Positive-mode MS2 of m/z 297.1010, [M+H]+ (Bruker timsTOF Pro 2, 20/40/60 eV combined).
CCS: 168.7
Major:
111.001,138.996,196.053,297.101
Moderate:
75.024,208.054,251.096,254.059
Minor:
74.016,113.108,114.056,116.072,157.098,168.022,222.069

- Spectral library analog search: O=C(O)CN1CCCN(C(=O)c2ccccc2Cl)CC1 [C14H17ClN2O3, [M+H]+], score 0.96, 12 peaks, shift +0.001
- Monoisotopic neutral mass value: 296.0928
- Formula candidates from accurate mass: C13H9FN8 (+1.0 ppm), C14H17ClN2O3 (+3.2 ppm), C9H15ClF2N6O (-9.0 ppm); 42 CHNOPSFCl formulas within 10 ppm
- What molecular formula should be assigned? C14H17ClN2O3
- Main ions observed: 196.053 C10H11ClNO+; 138.996 C7H4ClO+; 111.001 C6H4Cl+
- Suggested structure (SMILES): O=C(O)CN1CCCN(C(=O)c2cccc(Cl)c2)CC1
